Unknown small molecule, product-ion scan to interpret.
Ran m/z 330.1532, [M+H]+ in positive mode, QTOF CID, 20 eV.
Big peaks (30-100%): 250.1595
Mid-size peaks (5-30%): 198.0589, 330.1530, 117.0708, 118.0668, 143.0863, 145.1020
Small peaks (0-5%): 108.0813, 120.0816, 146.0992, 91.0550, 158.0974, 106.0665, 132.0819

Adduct [M+H]+ -> M = 330.1532 - 1.0073 = 329.1459 Da
10 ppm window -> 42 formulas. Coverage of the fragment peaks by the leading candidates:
C14H18F3N5O -1.3 ppm, 100%
C19H23NO2S +3.0 ppm, 100%
C16H21F2NO4 +6.3 ppm, 100%
C19H23NO2S and C14H18F3N5O tie on the fragments. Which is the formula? C19H23NO2S (+3.0 ppm, RDBE 9).
Fragment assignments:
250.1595 C18H20N+, loss of CH4O2S
198.0589 C9H12NO2S+, loss of C10H12
145.1020 C11H13+, loss of C8H11NO2S
143.0863 C11H11+, loss of C8H13NO2S
118.0668 C8H8N+, loss of C11H16O2S
117.0708 C9H9+, loss of C10H15NO2S
108.0813 C7H10N+, loss of C12H14O2S
Portions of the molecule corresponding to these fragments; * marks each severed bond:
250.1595 *Cc1ccccc1NCCC1CC1c1ccccc1
198.0589 *CNc1ccccc1CS(C)(=O)=O
145.1020 *CCC1CC1c1ccccc1
143.0863 *CCC1CC1c1ccccc1
Annotated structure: rac-2-(methanesulfonylmethyl)-N-{2-[(1R,2S)-2-phenylcyclopropyl]ethyl}aniline (C19H23NO2S), CS(=O)(=O)Cc1ccccc1NCCC1CC1c1ccccc1
Heads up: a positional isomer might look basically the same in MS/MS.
